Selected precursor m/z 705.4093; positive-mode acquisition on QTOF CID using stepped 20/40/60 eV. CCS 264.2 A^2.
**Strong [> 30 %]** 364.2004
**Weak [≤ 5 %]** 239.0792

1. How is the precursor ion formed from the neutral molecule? [2M+Na]+
2. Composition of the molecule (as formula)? C20H27N3O2
3. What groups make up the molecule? amide, urea, benzene ring
4. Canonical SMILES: O=C(NCCC1=CCCCC1)NCc1cccc(NC(=O)C2CC2)c1
5. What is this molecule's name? N-{3-[({[2-(cyclohex-1-en-1-yl)ethyl]carbamoyl}amino)methyl]phenyl}cyclopropanecarboxamide
